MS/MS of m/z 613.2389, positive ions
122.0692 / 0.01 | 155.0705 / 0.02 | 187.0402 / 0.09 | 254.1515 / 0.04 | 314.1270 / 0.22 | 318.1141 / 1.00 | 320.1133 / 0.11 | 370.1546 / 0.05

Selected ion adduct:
[2M+Na]+
Mass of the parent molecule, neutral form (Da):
295.1242
Formula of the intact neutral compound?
C15H21NO3S
Proposed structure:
Cc1cccc2c1N(S(=O)(=O)CCC1CCCO1)CC2
Instrument:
Bruker timsTOF Pro 2
Which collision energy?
stepped 20/40/60 eV
Collision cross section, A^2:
235.0
